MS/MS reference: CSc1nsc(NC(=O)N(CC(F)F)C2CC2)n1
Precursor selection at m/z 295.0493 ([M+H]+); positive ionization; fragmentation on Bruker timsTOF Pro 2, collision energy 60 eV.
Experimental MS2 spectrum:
69.0090:173,
74.0069:415,
74.0415:23,
85.9701:20,
100.9817:45,
105.9786:1000,
122.0774:33,
173.9787:69
CCS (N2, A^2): 161.2
